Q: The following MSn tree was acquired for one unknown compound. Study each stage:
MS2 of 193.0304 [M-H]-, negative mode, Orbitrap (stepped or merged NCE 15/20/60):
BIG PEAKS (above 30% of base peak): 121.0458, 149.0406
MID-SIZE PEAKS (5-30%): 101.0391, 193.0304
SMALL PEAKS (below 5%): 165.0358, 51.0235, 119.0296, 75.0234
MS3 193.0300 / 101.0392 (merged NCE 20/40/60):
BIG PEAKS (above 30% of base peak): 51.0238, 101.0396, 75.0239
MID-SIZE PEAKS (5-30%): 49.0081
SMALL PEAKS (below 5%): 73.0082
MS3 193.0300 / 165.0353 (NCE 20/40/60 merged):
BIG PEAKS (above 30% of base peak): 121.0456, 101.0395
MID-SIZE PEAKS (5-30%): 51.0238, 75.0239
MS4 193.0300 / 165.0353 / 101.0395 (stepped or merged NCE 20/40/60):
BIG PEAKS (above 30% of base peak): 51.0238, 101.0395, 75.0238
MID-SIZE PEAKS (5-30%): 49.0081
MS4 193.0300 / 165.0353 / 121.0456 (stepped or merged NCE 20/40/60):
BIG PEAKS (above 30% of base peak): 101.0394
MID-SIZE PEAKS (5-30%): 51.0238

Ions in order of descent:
C10H6FO3-, minus C2HFO3 gives C8H5-
C10H6FO3-, minus CO gives C9H6FO2-, minus CHFO2 gives C8H5-
C10H6FO3-, minus CO gives C9H6FO2-, minus CO2 gives C8H6F-
formula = C10H7FO3
smiles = Cc1c(C(=O)O)oc2c(F)cccc12
